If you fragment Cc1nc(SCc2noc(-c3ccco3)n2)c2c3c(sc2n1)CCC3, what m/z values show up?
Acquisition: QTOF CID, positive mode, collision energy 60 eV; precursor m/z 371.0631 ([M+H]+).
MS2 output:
mz,intensity
94.029,33
95.013,85
104.050,17
121.011,18
146.007,35
147.014,24
148.022,79
162.038,20
164.050,13
178.986,12
179.994,38
181.002,63
187.032,13
188.041,10
189.049,72
207.005,83
209.001,9
220.012,8
221.021,100
223.028,31
Ion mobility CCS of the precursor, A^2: 187.5
